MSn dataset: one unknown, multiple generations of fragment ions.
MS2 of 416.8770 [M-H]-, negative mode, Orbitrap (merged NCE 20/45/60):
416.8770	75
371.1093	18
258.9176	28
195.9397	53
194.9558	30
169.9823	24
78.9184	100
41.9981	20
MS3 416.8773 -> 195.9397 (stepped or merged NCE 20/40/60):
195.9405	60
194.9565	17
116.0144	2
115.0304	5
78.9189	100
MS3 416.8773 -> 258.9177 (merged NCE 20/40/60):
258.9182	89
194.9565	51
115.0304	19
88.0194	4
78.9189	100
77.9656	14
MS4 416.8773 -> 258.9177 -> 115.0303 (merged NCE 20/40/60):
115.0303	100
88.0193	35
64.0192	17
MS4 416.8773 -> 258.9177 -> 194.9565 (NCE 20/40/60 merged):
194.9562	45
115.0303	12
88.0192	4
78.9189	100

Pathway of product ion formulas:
C13H7BrClN2O3S2- -(C6H3ClOS)-> C7H4BrN2O2S-
Question: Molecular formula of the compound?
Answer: C13H8BrClN2O3S2
Question: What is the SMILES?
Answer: N#Cc1cc(Br)cc(S(=O)(=O)NC(=O)Cc2ccc(Cl)s2)c1
